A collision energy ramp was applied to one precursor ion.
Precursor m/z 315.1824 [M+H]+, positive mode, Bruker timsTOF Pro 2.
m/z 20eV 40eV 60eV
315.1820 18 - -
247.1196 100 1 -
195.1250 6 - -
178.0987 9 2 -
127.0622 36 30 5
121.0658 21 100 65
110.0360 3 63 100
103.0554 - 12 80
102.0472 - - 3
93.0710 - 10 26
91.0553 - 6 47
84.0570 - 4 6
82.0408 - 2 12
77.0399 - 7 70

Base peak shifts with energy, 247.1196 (C12H15N4O2+) first, then 110.0360 (C4H4N3O+) at the top of the ramp.
1. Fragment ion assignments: 247.1196 C12H15N4O2+, 127.0622 C4H7N4O+, 121.0658 C8H9O+, 110.0360 C4H4N3O+, 103.0554 C8H7+, 93.0710 C7H9+, 91.0553 C7H7+, 82.0408 C3H4N3+
2. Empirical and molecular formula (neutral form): C17H22N4O2
3. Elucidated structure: CC(NC(=O)Nc1cnn(C(C)C2CC2)c1)c1cccc(O)c1
